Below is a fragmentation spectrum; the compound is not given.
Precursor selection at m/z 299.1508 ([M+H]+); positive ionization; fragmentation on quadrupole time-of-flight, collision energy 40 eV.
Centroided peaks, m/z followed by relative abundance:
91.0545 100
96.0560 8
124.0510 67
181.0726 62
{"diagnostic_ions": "91.0545 = benzyl/tropylium", "formula": "C16H18N4O2", "smiles": "Cn1c(=O)c2c(ncn2CCCc2ccccc2)n(C)c1=O"}
